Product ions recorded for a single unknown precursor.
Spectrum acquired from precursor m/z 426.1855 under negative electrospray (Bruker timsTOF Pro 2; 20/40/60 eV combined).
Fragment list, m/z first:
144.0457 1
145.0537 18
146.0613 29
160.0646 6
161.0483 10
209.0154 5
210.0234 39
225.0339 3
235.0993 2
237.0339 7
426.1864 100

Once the [M-H]- adduct is accounted for, M = 426.1855 + 1.0073 = 427.1928 Da.
Accurate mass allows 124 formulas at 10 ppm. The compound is C23H29N3O3S (-0.4 ppm, 11 rings plus double bonds).
Assign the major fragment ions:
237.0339 C10H9N2O3S-, loss of C13H19N
225.0339 C9H9N2O3S-, loss of C14H19N
210.0234 C9H8NO3S-, loss of C14H20N2
146.0613 C9H8NO-, loss of C14H20N2O2S
145.0537 C9H7NO-, loss of C14H21N2O2S
Substructures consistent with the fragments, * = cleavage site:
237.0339 *CNS(=O)(=O)c1ccc2c(c1)CCC(=O)N2
225.0339 *NS(=O)(=O)c1ccc2c(c1)CCC(=O)N2
210.0234 *S(=O)(=O)c1ccc2c(c1)CCC(=O)N2
146.0613 *c1ccc2c(c1)CCC(=O)N2
The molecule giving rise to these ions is CC1CCN(C(CNS(=O)(=O)c2ccc3c(c2)CCC(=O)N3)c2ccccc2)CC1 (C23H29N3O3S).
